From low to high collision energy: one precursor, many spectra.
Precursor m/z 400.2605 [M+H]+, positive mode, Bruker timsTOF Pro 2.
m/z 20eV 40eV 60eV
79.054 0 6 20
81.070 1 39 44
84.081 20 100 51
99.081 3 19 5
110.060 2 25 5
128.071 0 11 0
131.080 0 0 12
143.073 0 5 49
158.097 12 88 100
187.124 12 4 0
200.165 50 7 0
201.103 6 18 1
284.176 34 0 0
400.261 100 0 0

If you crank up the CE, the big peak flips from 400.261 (C23H34N3O3+) to 158.097 (C11H12N+).
FORMULA	C23H33N3O3
SMILES	Cc1cccc2c(CCNC(=O)N3CCC(OCC4CCCCO4)CC3)c[nH]c12
NAME	N-[2-(7-methyl-1H-indol-3-yl)ethyl]-4-[(oxan-2-yl)methoxy]piperidine-1-carboxamide
